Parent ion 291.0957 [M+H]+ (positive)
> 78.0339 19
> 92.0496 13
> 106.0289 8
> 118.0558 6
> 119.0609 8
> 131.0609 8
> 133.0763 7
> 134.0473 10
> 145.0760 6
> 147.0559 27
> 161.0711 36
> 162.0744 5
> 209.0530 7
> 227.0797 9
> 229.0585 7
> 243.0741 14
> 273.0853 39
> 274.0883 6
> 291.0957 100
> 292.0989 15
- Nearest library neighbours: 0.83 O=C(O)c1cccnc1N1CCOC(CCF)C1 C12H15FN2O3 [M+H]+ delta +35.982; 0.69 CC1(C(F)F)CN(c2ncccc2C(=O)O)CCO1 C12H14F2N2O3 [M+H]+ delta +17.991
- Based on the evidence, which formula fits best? C12H13F3N2O3
- Assign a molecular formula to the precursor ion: C12H14F3N2O3+
- Canonical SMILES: O=C(O)c1cccnc1N1CCOC(CC(F)(F)F)C1
- What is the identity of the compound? 2-[2-(2,2,2-trifluoroethyl)morpholin-4-yl]pyridine-3-carboxylic acid
- MS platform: Bruker timsTOF Pro 2
- Energy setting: 20/40/60 eV combined
- CCS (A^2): 156.8
